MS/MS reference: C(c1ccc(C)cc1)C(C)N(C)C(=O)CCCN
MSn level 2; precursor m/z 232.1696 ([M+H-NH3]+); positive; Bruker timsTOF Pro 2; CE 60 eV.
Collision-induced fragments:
strong (>30%): 77.0389 [C6H5+] 79.0544 [C6H7+] 105.0702 [C8H9+]
medium (5-30%): 91.0551 [C7H7+] 103.0541 [C8H7+]
